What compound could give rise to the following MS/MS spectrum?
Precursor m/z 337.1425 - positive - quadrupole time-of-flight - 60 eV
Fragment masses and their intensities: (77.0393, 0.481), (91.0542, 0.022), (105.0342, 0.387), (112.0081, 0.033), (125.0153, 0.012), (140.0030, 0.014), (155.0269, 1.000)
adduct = [M+H]+
neutral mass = 336.1353
fragments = 155.0269 C8H8ClO+; 105.0342 C7H5O+; 77.0393 C6H5+
formula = C16H21ClN4O2
rdbe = 8
smiles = COc1ccc(CN2CCN(C)C(c3nc(C)no3)C2)cc1Cl
